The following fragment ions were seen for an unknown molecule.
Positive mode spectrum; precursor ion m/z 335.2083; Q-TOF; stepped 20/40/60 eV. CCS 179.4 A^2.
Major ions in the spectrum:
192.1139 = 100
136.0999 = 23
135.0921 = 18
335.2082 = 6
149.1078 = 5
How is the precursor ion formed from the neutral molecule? [M+H]+. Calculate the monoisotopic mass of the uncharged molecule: 334.2005. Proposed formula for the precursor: C17H27N4O3+. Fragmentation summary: 192.1139 C10H14N3O+; 136.0999 C8H12N2+; 135.0921 C8H11N2+. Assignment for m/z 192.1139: C10H14N3O+. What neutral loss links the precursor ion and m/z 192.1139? C7H13NO2. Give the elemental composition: C17H26N4O3. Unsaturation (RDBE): 7. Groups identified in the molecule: carboxylic acid; urea; piperidine; imidazole. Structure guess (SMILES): Cc1cn2c(n1)C(CNC(=O)N1CC(C)CC(C(=O)O)C1)CCC2. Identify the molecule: 5-methyl-1-[({2-methyl-5H,6H,7H,8H-imidazo[1,2-a]pyridin-8-yl}methyl)carbamoyl]piperidine-3-carboxylic acid.
